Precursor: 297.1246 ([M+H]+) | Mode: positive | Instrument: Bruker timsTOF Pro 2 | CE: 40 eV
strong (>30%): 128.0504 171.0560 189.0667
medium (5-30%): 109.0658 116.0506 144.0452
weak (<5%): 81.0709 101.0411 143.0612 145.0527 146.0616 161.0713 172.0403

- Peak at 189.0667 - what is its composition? C10H9N2O2+
- Formula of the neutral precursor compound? C17H16N2O3
- Which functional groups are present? amide, benzene ring, pyridine, furan
- Top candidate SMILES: Cc1ccc(C(C)NC(=O)c2cc(O)nc3ccccc23)o1
